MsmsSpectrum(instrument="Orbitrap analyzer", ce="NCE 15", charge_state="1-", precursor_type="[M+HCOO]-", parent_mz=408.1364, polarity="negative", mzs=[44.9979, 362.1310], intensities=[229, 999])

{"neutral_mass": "363.1383", "candidate_formulas": "C21H18FN3O2 (-0.3 ppm), C14H28Cl2FNO4 (+0.7 ppm), C15H24Cl2FN5 (-3.0 ppm); 43 CHNOPSFCl formulas within 5 ppm", "formula": "C21H18FN3O2", "smiles": "Cc1ccnc(Oc2ccc(NC(=O)C3CC3c3ccc(F)cc3)cc2)n1"}
